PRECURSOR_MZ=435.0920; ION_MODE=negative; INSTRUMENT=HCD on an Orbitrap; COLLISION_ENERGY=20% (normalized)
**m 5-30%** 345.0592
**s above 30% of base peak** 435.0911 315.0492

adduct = [M-H]-
formula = C20H20O11
name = Irisxanthone
smiles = COc1c(O)ccc2c(=O)c3c(O)c(C4OC(CO)C(O)C(O)C4O)c(O)cc3oc12
